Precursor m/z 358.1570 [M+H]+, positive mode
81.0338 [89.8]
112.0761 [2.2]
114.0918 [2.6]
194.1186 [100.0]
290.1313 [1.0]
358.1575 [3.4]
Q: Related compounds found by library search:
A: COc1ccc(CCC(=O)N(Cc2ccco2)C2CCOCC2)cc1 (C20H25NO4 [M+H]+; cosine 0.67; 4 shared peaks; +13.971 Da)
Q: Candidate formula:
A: C19H20FN3O3
Q: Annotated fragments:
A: 81.0338 C5H5O+
Q: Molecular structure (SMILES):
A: Fc1ccccc1-c1noc(CN(Cc2ccco2)CC2CCCO2)n1
Q: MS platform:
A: Bruker timsTOF Pro 2
Q: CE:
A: stepped 20/40/60 eV
Q: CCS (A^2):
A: 183.8
